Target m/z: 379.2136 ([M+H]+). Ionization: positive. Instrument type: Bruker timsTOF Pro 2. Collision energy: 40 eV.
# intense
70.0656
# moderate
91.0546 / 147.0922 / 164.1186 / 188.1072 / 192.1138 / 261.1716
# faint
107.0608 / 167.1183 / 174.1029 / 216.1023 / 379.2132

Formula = C22H26N4O2
Smiles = O=C(NC1CCN(c2ccccn2)C1)C1CCCN1C(=O)Cc1ccccc1
